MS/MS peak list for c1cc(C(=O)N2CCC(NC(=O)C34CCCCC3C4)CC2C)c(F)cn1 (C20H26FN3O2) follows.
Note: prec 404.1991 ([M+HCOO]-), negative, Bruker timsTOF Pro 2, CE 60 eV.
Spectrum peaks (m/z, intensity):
strong (>30%): 96.0251 [C5H3FN-]
medium (5-30%): 164.1089 138.0926 [C8H12NO-] 164.1045 171.0573 76.0204 145.0424
weak (<5%): 145.0387 137.0947 144.0666 338.1841 [C20H24N3O2-]
Ion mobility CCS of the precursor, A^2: 200.0
